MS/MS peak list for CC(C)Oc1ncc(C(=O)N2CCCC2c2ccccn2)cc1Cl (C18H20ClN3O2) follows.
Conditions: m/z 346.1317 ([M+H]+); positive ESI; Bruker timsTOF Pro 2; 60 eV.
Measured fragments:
#Mass;relative abundance (%)
72.984;58
80.050;7
92.998;3
99.996;16
100.980;2
117.058;20
120.082;5
127.991;76
130.066;4
132.082;10
155.985;100
Ion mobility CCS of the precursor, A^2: 188.3
